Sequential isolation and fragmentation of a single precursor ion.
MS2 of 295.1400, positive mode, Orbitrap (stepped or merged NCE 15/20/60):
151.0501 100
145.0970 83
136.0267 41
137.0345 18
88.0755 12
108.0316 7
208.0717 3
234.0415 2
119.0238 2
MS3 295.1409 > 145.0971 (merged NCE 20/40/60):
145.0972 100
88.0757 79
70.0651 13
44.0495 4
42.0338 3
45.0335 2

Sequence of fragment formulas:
C13H19N4O4+ -(C7H6N2O2)-> C6H13N2O2+
ADDUCT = [M+H]+
FORMULA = C13H18N4O4
SMILES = N(CC(=O)N1CCOCC1)C(=O)Nc1ccc(OC)nc1
